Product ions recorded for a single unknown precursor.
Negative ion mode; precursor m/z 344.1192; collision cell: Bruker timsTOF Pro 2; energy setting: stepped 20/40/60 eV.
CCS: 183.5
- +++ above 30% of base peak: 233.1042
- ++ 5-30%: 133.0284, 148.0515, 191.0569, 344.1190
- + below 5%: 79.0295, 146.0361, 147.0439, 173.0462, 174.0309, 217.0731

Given [M-H]-, one obtains M = 344.1192 + 1.0073 = 345.1265 Da.
Formula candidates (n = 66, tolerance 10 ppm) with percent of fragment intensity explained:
C11H22F3N5S2 -1.1 ppm, 100%
C16H19N5O2S +1.5 ppm, 100%
C11H14F3N9O -2.5 ppm, 100%
C11H20ClN9S +4.0 ppm, 100%
C13H17F2N5O4 +4.7 ppm, 100%
Although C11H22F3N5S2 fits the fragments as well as C16H19N5O2S does, the formula is C16H19N5O2S (+1.5 ppm, RDBE 10).
MS2 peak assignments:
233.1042 C11H13N4O2-, loss of C5H5NS
217.0731 C10H9N4O2-, loss of C6H9NS
191.0569 C8H7N4O2-, loss of C8H11NS
148.0515 C7H6N3O-, loss of C9H12N2OS
The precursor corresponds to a C16H19N5O2S species with structure s1ccnc1CCN(C(=O)c1cnc2c(cnn2C)c1O)C(C)C.
